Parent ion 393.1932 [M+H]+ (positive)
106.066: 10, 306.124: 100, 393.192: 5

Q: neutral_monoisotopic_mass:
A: 392.1848
Q: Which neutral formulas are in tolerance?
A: C22H24N4O3 (+2.8 ppm), C22H32O2S2 (+4.0 ppm), C17H24F4N4O2 (+6.1 ppm); 87 CHNOPSFCl formulas within 10 ppm
Q: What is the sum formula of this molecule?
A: C22H24N4O3
Q: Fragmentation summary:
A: 306.124 C18H16N3O2+, 106.066 C7H8N+
Q: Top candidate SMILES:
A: c1(NC(=O)Cc2nn(C)c(=O)c3ccccc23)ccc(CN2CCOCC2)cc1
Q: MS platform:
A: Bruker timsTOF Pro 2
Q: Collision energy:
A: 20 eV
Q: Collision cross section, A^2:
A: 181.5
